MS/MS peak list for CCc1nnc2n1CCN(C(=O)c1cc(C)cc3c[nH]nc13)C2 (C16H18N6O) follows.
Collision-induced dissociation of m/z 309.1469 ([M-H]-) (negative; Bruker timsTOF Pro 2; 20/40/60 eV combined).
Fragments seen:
STRONG: m/z 131.061,200.083
MEDIUM: m/z 130.054,309.146
